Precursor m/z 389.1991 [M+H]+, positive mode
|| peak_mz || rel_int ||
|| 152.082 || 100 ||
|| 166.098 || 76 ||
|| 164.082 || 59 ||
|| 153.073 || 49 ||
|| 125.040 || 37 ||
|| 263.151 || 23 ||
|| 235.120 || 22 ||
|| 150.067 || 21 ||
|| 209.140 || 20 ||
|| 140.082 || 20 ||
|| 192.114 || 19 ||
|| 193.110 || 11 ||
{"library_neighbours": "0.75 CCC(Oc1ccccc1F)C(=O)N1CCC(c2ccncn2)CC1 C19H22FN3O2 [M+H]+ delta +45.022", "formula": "C20H25FN4O3", "precursor_ion": "C20H26FN4O3+", "name": "2-(2-fluorophenoxy)-1-[4-(4-methoxy-6-methylpyrimidin-2-yl)piperazin-1-yl]butan-1-one", "smiles": "CCC(Oc1ccccc1F)C(=O)N1CCN(c2nc(C)cc(OC)n2)CC1", "instrument": "Bruker timsTOF Pro 2", "collision_energy": "40 eV", "ccs": "184.8"}
